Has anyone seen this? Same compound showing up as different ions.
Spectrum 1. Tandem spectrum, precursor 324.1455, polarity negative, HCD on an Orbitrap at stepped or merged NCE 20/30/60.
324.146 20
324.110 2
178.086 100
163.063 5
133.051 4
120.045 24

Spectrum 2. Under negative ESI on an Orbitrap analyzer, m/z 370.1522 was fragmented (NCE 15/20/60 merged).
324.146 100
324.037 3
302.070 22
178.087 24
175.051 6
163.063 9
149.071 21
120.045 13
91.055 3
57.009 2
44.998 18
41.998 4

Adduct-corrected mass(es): 325.1528 from 324.1455 as [M-H]-, 325.1540 from 370.1522 as [M+HCOO]-.
Candidate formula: C17H19N5O2. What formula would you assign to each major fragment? from the [M-H]- precursor, 178.086 C10H12NO2-; 120.045 C7H6NO-. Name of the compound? 3-({IMIDAZO[1,2-A]PYRAZIN-3-YL}AMINO)-N-[(3-METHOXYPHENYL)METHYL]PROPANAMIDE. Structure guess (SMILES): COc1cccc(CNC(=O)CCNc2cnc3cnccn23)c1.
